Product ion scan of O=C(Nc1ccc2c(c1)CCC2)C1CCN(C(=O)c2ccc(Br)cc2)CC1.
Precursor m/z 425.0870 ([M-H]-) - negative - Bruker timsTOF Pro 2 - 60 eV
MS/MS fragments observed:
- above 30% of base peak: 78.919; 132.082
- 5-30%: 130.069; 154.948; 197.956
- below 5%: 133.079
